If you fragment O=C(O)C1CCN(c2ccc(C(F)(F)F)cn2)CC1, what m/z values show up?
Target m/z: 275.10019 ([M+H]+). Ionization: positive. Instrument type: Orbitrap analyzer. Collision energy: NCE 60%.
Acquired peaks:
"peak_mz","int","Annotation"
"175.04784","100","C7H6F3N2+"
"201.06342","30","C9H8F3N2+"
"229.09488","12","C11H12F3N2+"
"164.03177","9",""
"55.05417","8","C4H7+"
"227.07927","7","C11H10F3N2+"
"67.05410","6","C5H7+"
"163.04773","4","C6H6F3N2+"
"239.07918","4","C12H10F3N2+"
"213.06367","3","C10H8F3N2+"
"95.04908","2","C6H7O+"
